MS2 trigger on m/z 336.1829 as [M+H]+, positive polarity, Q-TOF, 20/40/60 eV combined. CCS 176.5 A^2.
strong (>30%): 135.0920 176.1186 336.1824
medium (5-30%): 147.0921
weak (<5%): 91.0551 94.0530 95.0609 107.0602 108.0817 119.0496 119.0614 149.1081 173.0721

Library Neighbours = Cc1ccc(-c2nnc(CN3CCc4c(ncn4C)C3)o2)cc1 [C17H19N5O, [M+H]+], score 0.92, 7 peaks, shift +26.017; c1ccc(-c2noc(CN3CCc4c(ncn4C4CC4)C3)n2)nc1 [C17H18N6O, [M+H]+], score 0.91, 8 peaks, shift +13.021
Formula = C19H21N5O
Groups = tertiary amine, benzene ring, imidazole
Smiles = Cc1ccc(-c2nnc(CN3CCc4c(ncn4C4CC4)C3)o2)cc1
